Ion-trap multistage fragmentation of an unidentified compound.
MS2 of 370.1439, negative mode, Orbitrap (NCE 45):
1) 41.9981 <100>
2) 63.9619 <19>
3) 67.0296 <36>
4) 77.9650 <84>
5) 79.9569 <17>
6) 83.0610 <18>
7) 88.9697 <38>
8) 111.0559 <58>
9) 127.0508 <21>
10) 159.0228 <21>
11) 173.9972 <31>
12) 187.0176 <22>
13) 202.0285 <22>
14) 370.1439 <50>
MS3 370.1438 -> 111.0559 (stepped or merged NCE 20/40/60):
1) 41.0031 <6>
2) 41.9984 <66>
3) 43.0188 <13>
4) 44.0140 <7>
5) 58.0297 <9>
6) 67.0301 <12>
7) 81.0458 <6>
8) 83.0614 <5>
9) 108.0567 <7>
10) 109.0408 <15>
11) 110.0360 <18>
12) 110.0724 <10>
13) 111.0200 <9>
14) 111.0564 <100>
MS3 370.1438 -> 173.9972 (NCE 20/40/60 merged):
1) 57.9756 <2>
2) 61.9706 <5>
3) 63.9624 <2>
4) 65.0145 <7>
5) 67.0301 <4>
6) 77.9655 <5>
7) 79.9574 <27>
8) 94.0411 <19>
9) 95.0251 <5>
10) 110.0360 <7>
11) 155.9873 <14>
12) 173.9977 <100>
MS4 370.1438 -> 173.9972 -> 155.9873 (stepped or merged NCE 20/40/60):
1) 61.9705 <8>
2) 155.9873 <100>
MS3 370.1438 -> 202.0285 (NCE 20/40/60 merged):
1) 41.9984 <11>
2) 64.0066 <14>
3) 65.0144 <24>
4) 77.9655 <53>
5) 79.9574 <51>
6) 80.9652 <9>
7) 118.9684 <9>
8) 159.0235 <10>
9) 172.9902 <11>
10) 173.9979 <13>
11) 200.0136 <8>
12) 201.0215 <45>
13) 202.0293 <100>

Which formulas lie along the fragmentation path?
C16H24N3O5S- -(C11H17NO4S)-> C5H7N2O-
C16H24N3O5S- -(C12H20O2)-> C4H4N3O3S- -(H2O)-> C4H2N3O2S-
C16H24N3O5S- -(C10H16O2)-> C6H8N3O3S-
adduct	[M-H]-
formula	C16H25N3O5S
smiles	CC(C)C1CC(CC(=O)NS(=O)(=O)c2cnn3c2OCCC3)CCO1
